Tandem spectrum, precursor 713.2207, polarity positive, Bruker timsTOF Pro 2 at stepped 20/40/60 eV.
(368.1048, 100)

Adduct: [2M+Na]+. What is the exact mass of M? 345.1147. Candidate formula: C17H19N3O3S.
